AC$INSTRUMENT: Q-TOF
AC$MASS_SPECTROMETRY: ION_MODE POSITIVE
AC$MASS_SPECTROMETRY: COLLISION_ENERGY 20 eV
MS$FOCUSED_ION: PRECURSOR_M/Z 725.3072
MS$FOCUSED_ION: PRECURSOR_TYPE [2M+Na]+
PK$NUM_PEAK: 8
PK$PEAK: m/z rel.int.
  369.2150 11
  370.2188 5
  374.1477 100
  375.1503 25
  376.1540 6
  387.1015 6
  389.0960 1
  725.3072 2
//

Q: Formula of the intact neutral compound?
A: C20H21N3O3
Q: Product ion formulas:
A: 374.1477 C20H21N3NaO3+
